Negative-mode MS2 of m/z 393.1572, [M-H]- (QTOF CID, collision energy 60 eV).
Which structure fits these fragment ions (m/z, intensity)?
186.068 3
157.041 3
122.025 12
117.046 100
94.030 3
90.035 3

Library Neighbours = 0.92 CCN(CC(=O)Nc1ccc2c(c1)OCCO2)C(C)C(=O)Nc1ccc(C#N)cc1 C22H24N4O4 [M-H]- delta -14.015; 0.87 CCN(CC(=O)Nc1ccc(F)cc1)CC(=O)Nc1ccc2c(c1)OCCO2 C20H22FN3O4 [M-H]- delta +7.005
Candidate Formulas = C13H24ClFN8O3 (+0.2 ppm), C21H22N4O4 (+0.9 ppm), C17H31Cl2F3O2 (-2.1 ppm), C20H26O8 (+4.3 ppm), C15H26F4O7 (+7.6 ppm); 118 CHNOPSFCl formulas within 10 ppm
Formula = C21H22N4O4
Fragments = 122.025 C6H4NO2-; 117.046 C7H5N2-; 90.035 C6H4N-
Smiles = CCN(CC(=O)Nc1cccc(C#N)c1)CC(=O)Nc1ccc2c(c1)OCCO2
